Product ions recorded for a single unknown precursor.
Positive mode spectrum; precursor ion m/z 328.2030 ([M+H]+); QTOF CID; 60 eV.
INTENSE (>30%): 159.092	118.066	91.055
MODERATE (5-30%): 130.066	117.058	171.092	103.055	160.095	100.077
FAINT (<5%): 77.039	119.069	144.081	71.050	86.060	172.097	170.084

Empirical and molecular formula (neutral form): C19H25N3O2
Name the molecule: 4-[(2-methyl-1-phenyl-1H-imidazol-5-yl)methyl]-2-(oxolan-2-yl)morpholine
Structure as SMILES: Cc1ncc(CN2CCOC(C3CCCO3)C2)n1-c1ccccc1
